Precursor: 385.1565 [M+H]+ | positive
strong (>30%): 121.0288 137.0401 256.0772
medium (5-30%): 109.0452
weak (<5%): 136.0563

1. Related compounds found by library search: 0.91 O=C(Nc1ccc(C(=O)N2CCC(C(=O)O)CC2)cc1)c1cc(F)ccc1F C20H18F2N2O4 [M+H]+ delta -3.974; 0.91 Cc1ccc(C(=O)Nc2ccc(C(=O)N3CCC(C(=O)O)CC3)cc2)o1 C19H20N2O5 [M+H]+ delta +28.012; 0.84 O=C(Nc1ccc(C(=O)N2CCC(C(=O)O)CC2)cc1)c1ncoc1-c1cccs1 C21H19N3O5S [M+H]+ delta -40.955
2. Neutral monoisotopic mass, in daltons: 384.1485
3. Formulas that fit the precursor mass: C21H21FN2O4 (+1.8 ppm), C19H26F2N2S2 (-3.4 ppm), C15H23F3N2O6 (-4.2 ppm), C11H20ClF3N10 (-5.4 ppm), C11H25FN8O2S2 (-8.8 ppm); 114 CHNOPSFCl formulas within 10 ppm
4. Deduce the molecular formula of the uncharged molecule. C21H21FN2O4
5. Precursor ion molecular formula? C21H22FN2O4+
6. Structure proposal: Cc1cc(F)cc(C(=O)Nc2ccc(C(=O)N3CCC(C(=O)O)CC3)cc2)c1
7. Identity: 1-[4-(3-fluoro-5-methylbenzamido)benzoyl]piperidine-4-carboxylic acid
8. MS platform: Bruker timsTOF Pro 2
9. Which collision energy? 40 eV
10. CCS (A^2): 204.3
